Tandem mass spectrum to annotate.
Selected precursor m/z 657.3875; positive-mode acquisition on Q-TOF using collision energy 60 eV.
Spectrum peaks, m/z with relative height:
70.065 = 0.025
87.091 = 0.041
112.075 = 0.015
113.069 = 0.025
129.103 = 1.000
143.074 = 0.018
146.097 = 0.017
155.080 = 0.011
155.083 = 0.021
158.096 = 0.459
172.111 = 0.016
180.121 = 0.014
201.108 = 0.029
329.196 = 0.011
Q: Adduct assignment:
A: [2M+H]+
Q: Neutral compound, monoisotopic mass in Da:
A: 328.1899
Q: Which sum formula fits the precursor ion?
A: C36H49N8O4+
Q: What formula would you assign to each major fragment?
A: 158.096 C11H12N+; 129.103 C6H13N2O+; 87.091 C4H11N2+
Q: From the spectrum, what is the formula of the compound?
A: C18H24N4O2
Q: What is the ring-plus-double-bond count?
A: 9
Q: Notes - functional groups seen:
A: amide; urea; benzene ring; indole; pyrrolidine
Q: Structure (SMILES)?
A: CC(=O)N1CCC(NC(=O)NCCc2c[nH]c3cc(C)ccc23)C1
